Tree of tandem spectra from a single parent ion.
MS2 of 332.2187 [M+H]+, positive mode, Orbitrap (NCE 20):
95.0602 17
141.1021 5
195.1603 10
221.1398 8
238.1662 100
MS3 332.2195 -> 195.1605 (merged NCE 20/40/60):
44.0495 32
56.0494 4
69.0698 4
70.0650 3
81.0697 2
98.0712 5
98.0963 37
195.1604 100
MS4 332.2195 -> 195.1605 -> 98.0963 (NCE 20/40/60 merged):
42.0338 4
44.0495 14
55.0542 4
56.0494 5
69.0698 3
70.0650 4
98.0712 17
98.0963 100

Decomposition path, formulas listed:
C16H26N7O+ -(C6H7N3O)-> C10H19N4+ -(C4H7N3)-> C6H12N+
What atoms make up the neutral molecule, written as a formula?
C16H25N7O
Candidate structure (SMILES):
Cc1nc(C)n(CC2CCCN(C(=O)NC(C)c3cn[nH]c3)C2)n1
